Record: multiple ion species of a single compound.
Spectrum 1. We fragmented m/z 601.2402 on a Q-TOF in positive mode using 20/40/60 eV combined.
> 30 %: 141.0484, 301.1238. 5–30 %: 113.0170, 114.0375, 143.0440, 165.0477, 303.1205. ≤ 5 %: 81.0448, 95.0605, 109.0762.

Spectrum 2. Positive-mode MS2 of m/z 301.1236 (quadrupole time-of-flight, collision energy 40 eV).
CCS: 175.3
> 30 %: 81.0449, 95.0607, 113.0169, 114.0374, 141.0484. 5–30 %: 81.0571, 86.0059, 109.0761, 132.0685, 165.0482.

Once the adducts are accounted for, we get 300.1165 from 601.2402 as [2M+H]+; 300.1163 from 301.1236 as [M+H]+.
- Composition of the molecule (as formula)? C14H16N6S
- Annotate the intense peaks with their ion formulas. from the [2M+H]+ precursor, 301.1238 C14H17N6S+; 141.0484 C6H9N2S+; 109.0762 C6H9N2+; 95.0605 C5H7N2+; 81.0448 C4H5N2+
- Which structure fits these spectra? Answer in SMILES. Cc1ccc(-n2nnnc2SCCCc2cn[nH]c2)cc1
